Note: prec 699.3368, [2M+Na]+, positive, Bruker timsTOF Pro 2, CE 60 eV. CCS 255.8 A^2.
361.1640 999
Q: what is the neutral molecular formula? C19H22N4O2. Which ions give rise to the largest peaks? 361.1640 C19H22N4NaO2+. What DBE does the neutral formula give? 11.
